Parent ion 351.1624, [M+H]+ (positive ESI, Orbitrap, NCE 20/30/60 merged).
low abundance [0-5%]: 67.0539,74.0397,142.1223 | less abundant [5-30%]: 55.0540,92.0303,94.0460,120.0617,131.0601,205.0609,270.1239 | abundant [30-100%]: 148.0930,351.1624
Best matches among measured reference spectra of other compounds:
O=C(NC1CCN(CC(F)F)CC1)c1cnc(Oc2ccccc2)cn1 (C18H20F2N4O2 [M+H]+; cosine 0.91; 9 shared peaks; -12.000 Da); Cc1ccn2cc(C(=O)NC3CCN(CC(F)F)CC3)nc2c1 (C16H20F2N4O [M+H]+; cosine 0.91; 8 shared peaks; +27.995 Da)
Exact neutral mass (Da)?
350.1554
Possible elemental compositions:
C13H25F3O7 (-0.3 ppm), C11H22N6O7 (+0.4 ppm), C17H20F2N4O2 (-0.9 ppm), C14H21F3N4O3 (-4.1 ppm); 32 CHNOPSFCl formulas within 5 ppm
Deduce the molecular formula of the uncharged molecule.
C17H20F2N4O2
Key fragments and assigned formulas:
148.0930 C7H12F2N+, 120.0617 C5H8F2N+, 94.0460 C3H6F2N+, 92.0303 C3H4F2N+, 55.0540 C4H7+
Top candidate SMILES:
Cc1cc(-c2nc(C(=O)NC3CCN(CC(F)F)CC3)co2)ccn1
What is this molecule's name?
N-[1-(2,2-difluoroethyl)piperidin-4-yl]-2-(2-methylpyridin-4-yl)-1,3-oxazole-4-carboxamide
